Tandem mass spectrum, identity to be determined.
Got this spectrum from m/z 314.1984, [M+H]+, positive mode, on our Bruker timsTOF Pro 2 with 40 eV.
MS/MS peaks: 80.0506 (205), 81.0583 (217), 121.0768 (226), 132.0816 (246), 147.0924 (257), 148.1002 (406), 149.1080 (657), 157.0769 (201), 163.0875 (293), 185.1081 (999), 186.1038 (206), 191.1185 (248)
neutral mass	313.1903
precursor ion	C17H24N5O+
formula	C17H23N5O
rdbe	9
smiles	CC(=O)Nc1cccc2c1CCCN2Cc1cn(C(C)C)nn1
